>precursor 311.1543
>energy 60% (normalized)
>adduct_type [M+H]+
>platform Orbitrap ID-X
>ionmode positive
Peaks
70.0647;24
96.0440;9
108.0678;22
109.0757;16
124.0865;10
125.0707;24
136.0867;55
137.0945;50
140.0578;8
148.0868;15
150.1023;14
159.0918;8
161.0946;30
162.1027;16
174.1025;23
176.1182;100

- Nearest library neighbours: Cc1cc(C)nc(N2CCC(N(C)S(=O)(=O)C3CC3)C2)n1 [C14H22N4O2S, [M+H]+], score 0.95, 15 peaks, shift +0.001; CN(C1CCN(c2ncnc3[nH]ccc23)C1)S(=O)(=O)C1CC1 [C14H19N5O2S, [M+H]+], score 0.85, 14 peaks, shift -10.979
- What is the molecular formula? C22H18N2
- Groups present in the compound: aniline nitrogen; benzene ring
- Compound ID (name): 1,3-diphenyl-1,3a,4,8b-tetrahydroindeno[1,2-c]pyrazole
- Candidate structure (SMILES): N1=C(c2ccccc2)C2Cc3ccccc3C2N1c1ccccc1
